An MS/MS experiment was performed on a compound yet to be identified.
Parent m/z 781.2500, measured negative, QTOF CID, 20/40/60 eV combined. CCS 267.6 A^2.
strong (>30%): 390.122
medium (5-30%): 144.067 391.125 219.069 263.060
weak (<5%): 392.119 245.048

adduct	[2M-H]-
fragments	390.122 C19H21ClN3O4-, 219.069 C12H12ClN2-, 144.067 C6H10NO3-
formula	C19H22ClN3O4
smiles	Cc1nn(-c2ccc(Cl)cc2)c(C)c1CC(=O)N1CCOC(CC(=O)O)C1
